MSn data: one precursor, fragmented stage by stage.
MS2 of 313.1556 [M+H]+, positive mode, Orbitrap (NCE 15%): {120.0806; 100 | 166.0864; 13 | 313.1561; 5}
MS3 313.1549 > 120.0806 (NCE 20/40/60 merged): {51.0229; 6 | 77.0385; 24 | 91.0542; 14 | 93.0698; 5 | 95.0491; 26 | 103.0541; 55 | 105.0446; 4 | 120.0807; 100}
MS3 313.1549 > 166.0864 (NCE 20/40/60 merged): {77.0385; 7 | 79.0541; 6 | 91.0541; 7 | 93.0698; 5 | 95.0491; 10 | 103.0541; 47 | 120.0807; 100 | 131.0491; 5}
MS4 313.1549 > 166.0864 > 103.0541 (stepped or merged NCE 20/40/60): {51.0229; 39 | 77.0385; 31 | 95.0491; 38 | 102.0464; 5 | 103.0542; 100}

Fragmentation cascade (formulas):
C18H21N2O3+ -(C10H11NO3)-> C8H10N+
C18H21N2O3+ -(C9H9NO)-> C9H12NO2+ -(CH5NO2)-> C8H7+
Molecular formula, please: C18H20N2O3. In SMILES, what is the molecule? c1cccc(CC(N)C(=O)NC(Cc2ccccc2)C(=O)O)c1. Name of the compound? H-phe-phe-oh.
